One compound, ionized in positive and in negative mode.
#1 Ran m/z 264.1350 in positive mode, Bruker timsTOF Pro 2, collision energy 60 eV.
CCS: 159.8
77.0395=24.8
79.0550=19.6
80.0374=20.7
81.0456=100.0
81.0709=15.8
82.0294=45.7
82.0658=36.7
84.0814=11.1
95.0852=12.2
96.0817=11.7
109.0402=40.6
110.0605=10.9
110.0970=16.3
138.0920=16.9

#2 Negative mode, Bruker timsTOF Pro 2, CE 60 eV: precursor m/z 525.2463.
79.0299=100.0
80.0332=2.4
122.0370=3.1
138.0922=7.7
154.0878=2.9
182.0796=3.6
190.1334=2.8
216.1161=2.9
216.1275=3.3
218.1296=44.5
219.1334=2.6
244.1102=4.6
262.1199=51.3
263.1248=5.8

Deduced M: 263.1277 from 264.1350 as [M+H]+; 263.1268 from 525.2463 as [2M-H]-.
- Write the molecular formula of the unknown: C13H17N3O3
- Main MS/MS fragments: from the [2M-H]- precursor, 262.1199 C13H16N3O3-, 244.1102 C13H14N3O2-, 218.1296 C12H16N3O-, 138.0922 C8H12NO-, 79.0299 C4H3N2-
- Suggested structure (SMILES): O=C(O)CCC1CCCCN1C(=O)c1ccnnc1
